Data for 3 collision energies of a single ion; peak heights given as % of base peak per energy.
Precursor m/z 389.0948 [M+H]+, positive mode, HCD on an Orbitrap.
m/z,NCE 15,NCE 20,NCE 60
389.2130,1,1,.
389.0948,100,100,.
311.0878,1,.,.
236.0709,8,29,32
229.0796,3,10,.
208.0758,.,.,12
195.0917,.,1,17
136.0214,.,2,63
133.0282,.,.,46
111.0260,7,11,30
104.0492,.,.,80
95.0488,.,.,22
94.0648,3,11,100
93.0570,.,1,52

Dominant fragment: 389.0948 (C22H17N2O3S+) at low energy, 94.0648 (C6H8N+) at high energy.
{"formula": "C22H16N2O3S", "smiles": "O=C1c2ccccc2C2(O)N(c3ccccc3)C(=S)N(c3ccccc3)C12O"}
